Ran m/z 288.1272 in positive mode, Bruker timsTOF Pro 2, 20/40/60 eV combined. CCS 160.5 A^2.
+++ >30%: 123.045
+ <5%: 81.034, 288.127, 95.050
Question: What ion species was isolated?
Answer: [M+H]+
Question: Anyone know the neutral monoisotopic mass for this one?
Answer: 287.1191
Question: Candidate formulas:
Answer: C13H21NO4S (+2.8 ppm), C9H21NO9 (-5.9 ppm), C13H22ClN3S (-8.3 ppm); 25 CHNOPSFCl formulas within 10 ppm
Question: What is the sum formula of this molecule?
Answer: C13H21NO4S
Question: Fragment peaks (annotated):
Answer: 123.045 C7H7O2+, 81.034 C5H5O+
Question: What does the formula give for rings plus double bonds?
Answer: 4
Question: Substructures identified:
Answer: amide; sulfone; furan
Question: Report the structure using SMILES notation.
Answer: CCS(=O)(=O)CC(C)N(C)C(=O)c1cc(C)oc1C
